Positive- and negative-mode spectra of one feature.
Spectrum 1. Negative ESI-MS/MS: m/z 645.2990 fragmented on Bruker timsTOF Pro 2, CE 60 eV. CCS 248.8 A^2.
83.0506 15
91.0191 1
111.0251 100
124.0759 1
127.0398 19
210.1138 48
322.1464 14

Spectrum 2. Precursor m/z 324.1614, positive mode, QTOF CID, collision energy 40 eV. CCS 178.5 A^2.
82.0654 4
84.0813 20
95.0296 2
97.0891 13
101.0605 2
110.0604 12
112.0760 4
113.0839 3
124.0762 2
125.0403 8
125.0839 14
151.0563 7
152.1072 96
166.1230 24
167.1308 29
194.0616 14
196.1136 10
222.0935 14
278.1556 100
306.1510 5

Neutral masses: 323.1531 from 645.2990 as [2M-H]-, 323.1541 from 324.1614 as [M+H]+.
{"formula": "C17H22FNO4", "fragments": "from the [M+H]+ precursor, 278.1556 C16H21FNO2+; 167.1308 C10H17NO+; 166.1230 C10H16NO+; 152.1072 C9H14NO+; 84.0813 C5H10N+", "smiles": "CC(CC(=O)O)CC(=O)N1CCC(Oc2ccc(F)cc2)CC1"}
